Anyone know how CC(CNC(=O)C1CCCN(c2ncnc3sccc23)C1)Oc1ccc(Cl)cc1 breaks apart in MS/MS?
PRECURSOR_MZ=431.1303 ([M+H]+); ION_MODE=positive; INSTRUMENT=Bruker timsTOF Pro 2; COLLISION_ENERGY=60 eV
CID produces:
|| Mass || Int. || Annotation ||
|| 94.066 || 0.08 || C6H8N+ ||
|| 136.009 || 0.08 || C6H4N2S+ ||
|| 150.025 || 0.09 ||  ||
|| 151.030 || 0.11 || C9H8Cl+ ||
|| 153.012 || 0.22 ||  ||
|| 164.028 || 0.24 || C7H6N3S+ ||
|| 165.035 || 0.13 ||  ||
|| 176.028 || 0.08 || C8H6N3S+ ||
|| 178.044 || 0.48 || C8H8N3S+ ||
|| 190.044 || 0.18 || C9H8N3S+ ||
|| 218.076 || 1.00 || C11H12N3S+ ||
|| 246.069 || 0.08 || C12H12N3OS+ ||
CCS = 190.6
